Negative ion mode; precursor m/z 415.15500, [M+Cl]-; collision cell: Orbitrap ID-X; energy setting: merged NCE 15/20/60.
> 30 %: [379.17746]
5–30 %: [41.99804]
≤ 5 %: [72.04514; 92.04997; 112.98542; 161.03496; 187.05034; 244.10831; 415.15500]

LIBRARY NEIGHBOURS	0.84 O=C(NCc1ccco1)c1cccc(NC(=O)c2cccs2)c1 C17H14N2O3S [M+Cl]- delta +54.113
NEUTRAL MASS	380.1848
FORMULA	C21H24N4O3
NAME	N-[3-(4-propanoyl-1,4-diazepane-1-carbonyl)phenyl]pyridine-3-carboxamide
SMILES	CCC(=O)N1CCCN(C(=O)c2cccc(NC(=O)c3cccnc3)c2)CC1
